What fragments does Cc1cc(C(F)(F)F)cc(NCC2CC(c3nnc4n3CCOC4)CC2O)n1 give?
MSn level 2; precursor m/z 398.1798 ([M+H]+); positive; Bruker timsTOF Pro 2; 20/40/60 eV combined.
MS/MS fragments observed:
**BIG PEAKS (> 30 %)** 204.1142	398.1819 [C18H23F3N5O2+]
**MID-SIZE PEAKS (5–30 %)** 106.0663	160.0879	189.0661 [C10H9N2O2+]	222.1246 [C11H16N3O2+]	380.1710 [C18H21F3N5O+]
**SMALL PEAKS (≤ 5 %)** 79.0555	126.0672	160.0380 [C7H5F3N+]	177.0642 [C7H8F3N2+]	192.1143
